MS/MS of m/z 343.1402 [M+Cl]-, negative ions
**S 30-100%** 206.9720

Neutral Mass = 308.1712
Formula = C14H23F3N2O2
Smiles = O=C(NCC1CCCC(C(F)(F)F)C1)NCC1CCCO1
Instrument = Orbitrap ID-X
Collision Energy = NCE 15
